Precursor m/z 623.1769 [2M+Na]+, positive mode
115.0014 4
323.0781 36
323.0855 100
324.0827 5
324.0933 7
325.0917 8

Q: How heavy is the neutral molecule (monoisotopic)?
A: 300.0932
Q: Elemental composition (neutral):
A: C16H16N2O2S
Q: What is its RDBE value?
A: 10
Q: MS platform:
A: Bruker timsTOF Pro 2
Q: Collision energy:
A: 60 eV
Q: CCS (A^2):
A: 242.4
